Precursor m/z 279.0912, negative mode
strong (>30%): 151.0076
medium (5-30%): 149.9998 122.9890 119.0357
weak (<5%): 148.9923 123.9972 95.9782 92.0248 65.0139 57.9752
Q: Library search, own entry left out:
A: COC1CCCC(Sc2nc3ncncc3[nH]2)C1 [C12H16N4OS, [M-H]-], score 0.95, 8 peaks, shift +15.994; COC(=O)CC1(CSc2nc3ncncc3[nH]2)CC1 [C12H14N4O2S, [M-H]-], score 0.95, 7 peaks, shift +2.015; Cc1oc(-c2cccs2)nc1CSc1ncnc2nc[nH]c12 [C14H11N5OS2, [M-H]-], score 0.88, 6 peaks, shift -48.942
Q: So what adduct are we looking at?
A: [M-H]-
Q: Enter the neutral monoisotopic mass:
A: 280.0994
Q: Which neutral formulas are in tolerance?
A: C7H16F4N4OS (+1.4 ppm), C14H17ClN2O2 (+2.2 ppm), C13H17N2O3P (+2.8 ppm), C12H16N4O2S (-3.3 ppm); 14 CHNOPSFCl formulas within 5 ppm
Q: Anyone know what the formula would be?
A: C12H16N4O2S
Q: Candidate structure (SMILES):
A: CCOC(=O)CCC(C)Sc1nc2ncncc2[nH]1
Q: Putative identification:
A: ethyl 4-(7H-purin-8-ylsulfanyl)pentanoate
Q: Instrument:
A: Orbitrap ID-X
Q: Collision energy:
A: NCE 60%
